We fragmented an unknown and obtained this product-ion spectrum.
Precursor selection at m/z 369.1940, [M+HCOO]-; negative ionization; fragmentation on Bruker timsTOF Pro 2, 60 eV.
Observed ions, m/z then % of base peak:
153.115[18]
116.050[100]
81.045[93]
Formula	C19H24N4O
Smiles	CCn1cc(C(=O)NCC(C)Cn2ccnc2C)c2ccccc21
